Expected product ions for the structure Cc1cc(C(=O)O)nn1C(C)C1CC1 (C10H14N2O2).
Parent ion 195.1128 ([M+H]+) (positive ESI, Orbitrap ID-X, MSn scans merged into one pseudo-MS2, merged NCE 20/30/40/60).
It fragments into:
195.113:29 177.102:5 127.050:20 109.040:43 69.070:100 54.034:10 53.039:6 41.038:32
